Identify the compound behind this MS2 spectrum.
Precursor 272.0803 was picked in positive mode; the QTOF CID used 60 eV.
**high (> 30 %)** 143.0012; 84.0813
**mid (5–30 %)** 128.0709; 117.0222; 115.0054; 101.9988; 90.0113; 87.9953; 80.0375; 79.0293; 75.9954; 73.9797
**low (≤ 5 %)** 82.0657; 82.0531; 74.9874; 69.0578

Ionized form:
[M+H]+
So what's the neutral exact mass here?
271.0724
What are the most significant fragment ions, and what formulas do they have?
143.0012 C5H4ClN2O+; 117.0222 C4H6ClN2+; 101.9988 C3H3ClN2+; 84.0813 C5H10N+; 80.0375 C4H4N2+
Which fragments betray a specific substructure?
84.0813 = tetrahydropyridinium (piperidine type)
What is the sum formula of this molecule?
C11H14ClN3O3
Total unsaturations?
6
Give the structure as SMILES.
Cn1ncc(Cl)c1C(=O)N1CCCCC1C(=O)O
